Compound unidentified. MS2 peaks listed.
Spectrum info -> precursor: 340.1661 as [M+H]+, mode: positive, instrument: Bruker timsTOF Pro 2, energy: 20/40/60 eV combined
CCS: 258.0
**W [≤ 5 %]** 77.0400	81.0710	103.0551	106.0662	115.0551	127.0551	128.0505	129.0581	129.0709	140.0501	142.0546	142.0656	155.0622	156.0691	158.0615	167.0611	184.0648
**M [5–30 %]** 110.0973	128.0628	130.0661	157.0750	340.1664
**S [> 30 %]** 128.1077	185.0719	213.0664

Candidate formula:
C19H21N3O3
Anyone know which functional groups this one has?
amide; alcohol; benzene ring; pyrrolidine
What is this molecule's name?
2-(2-{4-hydroxy-octahydrocyclopenta[c]pyrrol-2-yl}-2-oxoethyl)-6-phenyl-2,3-dihydropyridazin-3-one
Enter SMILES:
C1C2C(O)CCC2CN1C(=O)Cn1nc(-c2ccccc2)ccc1=O
